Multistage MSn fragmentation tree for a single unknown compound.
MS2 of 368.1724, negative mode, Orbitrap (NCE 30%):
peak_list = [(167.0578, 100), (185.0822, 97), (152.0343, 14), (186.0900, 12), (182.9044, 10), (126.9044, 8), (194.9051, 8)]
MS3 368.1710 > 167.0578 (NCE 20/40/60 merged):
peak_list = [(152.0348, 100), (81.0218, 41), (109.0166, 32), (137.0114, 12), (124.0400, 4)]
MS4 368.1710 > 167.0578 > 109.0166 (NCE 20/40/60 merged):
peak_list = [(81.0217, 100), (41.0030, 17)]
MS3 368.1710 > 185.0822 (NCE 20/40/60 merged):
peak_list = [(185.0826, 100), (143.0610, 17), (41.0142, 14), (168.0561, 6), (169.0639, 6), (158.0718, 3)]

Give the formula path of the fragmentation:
C19H22N5O3- -(C9H13NO3)-> C10H9N4-
- Ion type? [M-H]-
- Give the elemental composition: C19H23N5O3
- Structure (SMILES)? COc1cc(NCc2ccc3nc(N)nc(N)c3c2C)cc(OC)c1OC
- Compound: trimetrexate
